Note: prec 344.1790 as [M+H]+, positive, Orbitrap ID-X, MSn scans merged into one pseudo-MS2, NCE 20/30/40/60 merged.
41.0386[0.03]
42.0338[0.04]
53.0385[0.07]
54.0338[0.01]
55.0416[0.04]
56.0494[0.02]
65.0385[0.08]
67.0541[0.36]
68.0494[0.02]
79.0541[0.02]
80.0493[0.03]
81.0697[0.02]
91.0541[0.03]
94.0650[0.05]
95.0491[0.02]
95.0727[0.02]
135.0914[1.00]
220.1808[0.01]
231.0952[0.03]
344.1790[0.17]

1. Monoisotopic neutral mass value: 343.1718
2. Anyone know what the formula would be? C19H25N3OS
3. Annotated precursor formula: C19H26N3OS+
4. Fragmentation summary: 135.0914 C8H11N2+; 94.0650 C6H8N+; 67.0541 C5H7+; 65.0385 C5H5+; 53.0385 C4H5+
5. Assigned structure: C1CCC(N(Cc2nn(C)c3c2CCC3)C(=O)Cc2cccs2)C1
